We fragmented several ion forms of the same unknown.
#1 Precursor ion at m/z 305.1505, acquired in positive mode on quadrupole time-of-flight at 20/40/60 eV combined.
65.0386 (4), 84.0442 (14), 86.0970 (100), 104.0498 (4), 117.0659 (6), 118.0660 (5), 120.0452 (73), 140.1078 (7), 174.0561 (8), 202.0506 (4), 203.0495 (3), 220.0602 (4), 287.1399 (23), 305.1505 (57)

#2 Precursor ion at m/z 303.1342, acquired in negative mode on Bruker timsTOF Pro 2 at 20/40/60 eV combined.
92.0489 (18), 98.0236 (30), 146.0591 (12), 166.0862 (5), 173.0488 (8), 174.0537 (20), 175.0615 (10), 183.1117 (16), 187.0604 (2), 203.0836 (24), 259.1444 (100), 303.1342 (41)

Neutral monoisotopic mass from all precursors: 304.1432 from 305.1505 as [M+H]+, 304.1415 from 303.1342 as [M-H]-.
1. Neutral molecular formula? C16H20N2O4
2. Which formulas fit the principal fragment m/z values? from the [M+H]+ precursor, 287.1399 C16H19N2O3+, 174.0561 C10H8NO2+, 120.0452 C7H6NO+, 86.0970 C5H12N+, 84.0442 C4H6NO+
3. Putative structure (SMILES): CC(C)CN1CC(C(=O)Nc2cccc(C(=O)O)c2)CC1=O
